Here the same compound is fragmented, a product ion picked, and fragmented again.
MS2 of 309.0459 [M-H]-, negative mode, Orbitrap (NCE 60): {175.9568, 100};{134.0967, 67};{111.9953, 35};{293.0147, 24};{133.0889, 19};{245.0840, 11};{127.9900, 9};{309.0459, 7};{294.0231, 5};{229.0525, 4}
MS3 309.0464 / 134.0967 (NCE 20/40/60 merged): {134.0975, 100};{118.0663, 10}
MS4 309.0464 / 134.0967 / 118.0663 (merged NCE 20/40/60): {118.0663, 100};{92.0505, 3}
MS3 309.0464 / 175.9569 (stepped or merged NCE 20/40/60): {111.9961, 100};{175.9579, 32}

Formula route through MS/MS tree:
C14H14ClN2O2S-, minus C5H2ClNO2S gives C9H12N-, minus CH4 gives C8H8N-
C14H14ClN2O2S-, minus C9H11N gives C5H3ClNO2S-
Molecular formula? C14H15ClN2O2S
Translate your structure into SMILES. CC(C)c1ccc(NS(=O)(=O)c2ccc(Cl)nc2)cc1
